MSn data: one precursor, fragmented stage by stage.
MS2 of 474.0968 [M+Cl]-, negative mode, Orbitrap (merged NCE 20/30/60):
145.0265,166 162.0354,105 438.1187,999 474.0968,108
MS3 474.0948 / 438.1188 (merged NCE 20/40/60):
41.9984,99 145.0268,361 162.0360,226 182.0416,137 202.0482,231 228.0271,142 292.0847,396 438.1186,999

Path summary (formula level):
C21H21Cl2F3N3O2-, minus ClH gives C21H20ClF3N3O2-
{"formula": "C21H21ClF3N3O2", "smiles": "O=C(CNC(=O)c1cccc(C(F)(F)F)c1)NC1CCN(Cc2ccc(Cl)cc2)C1", "name": "CCR2 antagonist 4"}
